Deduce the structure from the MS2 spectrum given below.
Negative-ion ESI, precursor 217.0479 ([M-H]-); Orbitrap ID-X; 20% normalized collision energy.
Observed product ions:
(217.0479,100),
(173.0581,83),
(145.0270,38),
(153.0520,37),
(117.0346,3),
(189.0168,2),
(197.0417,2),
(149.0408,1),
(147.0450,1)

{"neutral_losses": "CO2 (carbon dioxide) to 173.0581", "formula": "C10H9F3O2", "smiles": "O=C(O)CCc1ccc(C(F)(F)F)cc1"}
